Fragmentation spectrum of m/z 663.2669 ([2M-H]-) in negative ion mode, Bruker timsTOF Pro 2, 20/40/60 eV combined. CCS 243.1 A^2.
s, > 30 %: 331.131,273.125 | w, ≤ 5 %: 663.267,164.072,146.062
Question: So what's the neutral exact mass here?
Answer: 332.1372
Question: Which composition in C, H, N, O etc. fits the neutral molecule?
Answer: C17H20N2O5
Question: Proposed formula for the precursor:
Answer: C34H39N4O10-
Question: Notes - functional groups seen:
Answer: carboxylic acid, amide, benzene ring
Question: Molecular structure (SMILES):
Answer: Cc1cc(C(=O)NCc2c(C)noc2C)cc(C)c1OCC(=O)O
